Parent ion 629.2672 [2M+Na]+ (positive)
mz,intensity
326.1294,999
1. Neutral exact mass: 303.1383
2. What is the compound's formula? C16H18FN3O2
3. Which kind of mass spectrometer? Bruker timsTOF Pro 2
4. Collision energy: 40 eV
5. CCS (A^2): 252.2
